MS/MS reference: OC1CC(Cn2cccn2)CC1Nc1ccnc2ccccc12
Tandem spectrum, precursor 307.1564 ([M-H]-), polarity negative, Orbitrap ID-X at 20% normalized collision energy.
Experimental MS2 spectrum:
strong (>30%): 307.1564 [C18H19N4O-]
medium (5-30%): 67.0296 [C3H3N2-] 143.0609 [C9H7N2-] 239.1186 [C15H15N2O-] 289.1459 [C18H17N4-] 305.1406
weak (<5%): 83.0496 [C5H7O-] 237.1022
